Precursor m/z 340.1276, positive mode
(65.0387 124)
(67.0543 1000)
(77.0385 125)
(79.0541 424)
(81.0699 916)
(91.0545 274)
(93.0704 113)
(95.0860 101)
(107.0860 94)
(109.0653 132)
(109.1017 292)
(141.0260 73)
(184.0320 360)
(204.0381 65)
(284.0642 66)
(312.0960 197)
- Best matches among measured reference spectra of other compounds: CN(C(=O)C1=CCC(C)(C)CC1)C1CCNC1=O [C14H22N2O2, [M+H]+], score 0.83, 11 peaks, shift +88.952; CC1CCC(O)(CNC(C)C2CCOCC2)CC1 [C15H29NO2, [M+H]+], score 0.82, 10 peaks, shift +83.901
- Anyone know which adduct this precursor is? [M+H]+
- Candidate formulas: C16H16F3N3O2 (+2.5 ppm), C22H14FN3 (+9.3 ppm), C9H21F3N3O5P (+9.5 ppm); 64 CHNOPSFCl formulas within 10 ppm
- What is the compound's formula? C16H16F3N3O2
- Which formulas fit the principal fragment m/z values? 184.0320 C7H4F2N3O+, 109.1017 C8H13+, 81.0699 C6H9+, 79.0541 C6H7+, 67.0543 C5H7+
- Groups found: pyridine; trifluoromethyl
- Structural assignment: O=c1[nH]c(C(F)(F)F)ccc1-c1noc(C2(C3CCC3)CCC2)n1
- Instrument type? Bruker timsTOF Pro 2
- Which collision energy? 40 eV
- Collision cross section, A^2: 174.3
